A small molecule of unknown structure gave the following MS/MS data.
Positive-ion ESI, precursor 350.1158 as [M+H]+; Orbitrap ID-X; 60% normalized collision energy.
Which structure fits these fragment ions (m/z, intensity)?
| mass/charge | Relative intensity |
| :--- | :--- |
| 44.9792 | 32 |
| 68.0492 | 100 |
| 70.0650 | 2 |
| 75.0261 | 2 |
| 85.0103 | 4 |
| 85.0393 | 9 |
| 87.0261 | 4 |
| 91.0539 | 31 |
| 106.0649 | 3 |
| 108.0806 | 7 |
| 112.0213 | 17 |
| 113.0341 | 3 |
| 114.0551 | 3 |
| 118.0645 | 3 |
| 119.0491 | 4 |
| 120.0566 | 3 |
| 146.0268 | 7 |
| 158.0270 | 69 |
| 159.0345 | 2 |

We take [M+H]+, so the intact neutral weighs 350.1158 - 1.0073 = 349.1085 Da.
Entry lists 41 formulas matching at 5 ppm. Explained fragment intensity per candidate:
C10H20N7O3PS -0.2 ppm, 99%
C11H20ClN7O2S -0.7 ppm, 99%
C16H19N3O4S -3.2 ppm, 99%
C14H18F3N3O2S +3.8 ppm, 99%
C12H15N9O2S +4.5 ppm, 99%
In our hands C16H19N3O4S and C12H15N9O2S covered the product ions equally; we went with C16H19N3O4S (-3.2 ppm, RDBE 9).
With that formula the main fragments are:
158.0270 C6H8NO2S+, loss of C10H12N2O2
112.0213 C5H6NS+, loss of C11H14N2O4
91.0539 C7H7+, loss of C9H13N3O4S
68.0492 C4H6N+, loss of C12H14N2O4S
44.9792 CHS+, loss of C15H19N3O4
Q: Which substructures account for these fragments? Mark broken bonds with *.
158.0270 *C1SCC(C)=C(C(=O)O)N1*
91.0539 *C(*)C1=CCC=CC1
Chemical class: Carboxylic acids and derivatives / Amino acids, peptides, and analogues
Thus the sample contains cephradine (C16H19N3O4S), drawn as CC1=C(C(=O)O)N2C(=O)C(NC(=O)C(N)C3=CCC=CC3)C2SC1.
Stereochemistry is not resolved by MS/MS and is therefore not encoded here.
